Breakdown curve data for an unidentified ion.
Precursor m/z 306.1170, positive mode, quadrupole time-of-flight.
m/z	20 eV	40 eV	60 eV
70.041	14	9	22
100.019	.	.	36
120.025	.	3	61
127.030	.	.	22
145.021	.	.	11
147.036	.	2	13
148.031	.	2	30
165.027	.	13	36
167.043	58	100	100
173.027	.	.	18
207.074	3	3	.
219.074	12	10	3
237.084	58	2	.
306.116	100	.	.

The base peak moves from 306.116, C14H14F2N5O+, at the lowest energy to 167.043, C8H5F2N2+, at the highest.
Note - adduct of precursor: [M+H]+. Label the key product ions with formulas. 237.084 C12H11F2N2O+; 219.074 C12H9F2N2+; 167.043 C8H5F2N2+; 165.027 C8H3F2N2+; 70.041 C2H4N3+. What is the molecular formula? C14H13F2N5O. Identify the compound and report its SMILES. OC1(Cn2ccnn2)CCN(c2c(F)cc(C#N)cc2F)C1.
